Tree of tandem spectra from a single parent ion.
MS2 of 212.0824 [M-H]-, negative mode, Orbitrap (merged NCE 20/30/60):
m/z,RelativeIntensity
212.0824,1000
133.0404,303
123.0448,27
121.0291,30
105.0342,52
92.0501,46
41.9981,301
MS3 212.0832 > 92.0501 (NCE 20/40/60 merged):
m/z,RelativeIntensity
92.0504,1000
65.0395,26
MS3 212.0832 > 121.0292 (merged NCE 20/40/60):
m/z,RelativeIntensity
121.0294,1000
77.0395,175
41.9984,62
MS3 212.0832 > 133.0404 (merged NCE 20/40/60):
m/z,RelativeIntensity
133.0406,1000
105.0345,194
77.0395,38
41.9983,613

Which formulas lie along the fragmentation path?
C12H10N3O- -(C6H4N2O)-> C6H6N-
C12H10N3O- -(C5H5N)-> C7H5N2O-
What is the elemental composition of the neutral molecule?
C12H11N3O
Chemical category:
Organoheterocyclic compounds > Pyridines and derivatives > Pyridinecarboxylic acids and derivatives
Canonical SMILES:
O=C(NNc1ccccc1)c1ccncc1
